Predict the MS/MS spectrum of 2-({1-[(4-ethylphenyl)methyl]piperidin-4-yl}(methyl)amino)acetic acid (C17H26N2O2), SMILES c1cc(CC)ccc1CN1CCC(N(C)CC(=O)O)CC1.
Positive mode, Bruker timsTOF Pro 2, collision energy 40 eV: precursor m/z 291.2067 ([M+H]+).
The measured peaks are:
strong (>30%): 119.0860 [C9H11+]
medium (5-30%): 91.0548 [C7H7+] 117.0707 [C9H9+]
weak (<5%): 104.0625 [C8H8+]
Ion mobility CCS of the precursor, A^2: 167.7
